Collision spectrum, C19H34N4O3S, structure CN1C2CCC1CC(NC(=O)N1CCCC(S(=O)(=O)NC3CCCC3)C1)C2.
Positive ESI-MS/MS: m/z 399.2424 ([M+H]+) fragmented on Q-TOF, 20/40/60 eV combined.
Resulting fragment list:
84.0815 3 C5H10N+
93.0707 3 C7H9+
96.0816 5 C6H10N+
98.0970 4 C6H12N+
113.0716 3 C5H9N2O+
124.1125 40 C8H14N+
167.1188 100 C9H15N2O+
191.0493 3
233.1323 5
399.2445 87 C19H35N4O3S+
Ion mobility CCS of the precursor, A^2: 197.5
